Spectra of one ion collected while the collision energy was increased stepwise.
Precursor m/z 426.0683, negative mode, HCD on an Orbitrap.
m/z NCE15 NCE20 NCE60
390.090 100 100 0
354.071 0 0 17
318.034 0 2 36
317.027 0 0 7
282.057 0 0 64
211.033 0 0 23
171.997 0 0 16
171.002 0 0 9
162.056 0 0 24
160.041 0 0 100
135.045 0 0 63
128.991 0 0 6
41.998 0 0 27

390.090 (C20H18ClFNO4-) rules the low-energy spectrum, and 160.041 (C9H6NO2-) rules the high-energy one.
Adduct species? [M+Cl]-
Exercise: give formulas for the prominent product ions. 390.090 C20H18ClFNO4-, 354.071 C20H14ClFNO2-, 318.034 C16H10ClFNO3-, 282.057 C16H9FNO3-, 171.997 C7H4ClFNO-, 162.056 C9H8NO2-, 160.041 C9H6NO2-, 135.045 C8H7O2-
What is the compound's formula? C20H19ClFNO4
Molecule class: Organoheterocyclic compounds > Benzopyrans > 1-benzopyrans
Canonical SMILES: CC(=O)c1ccc2c(c1)C(NC(=O)c1ccc(F)c(Cl)c1)C(O)C(C)(C)O2
Which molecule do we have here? Tonabersat
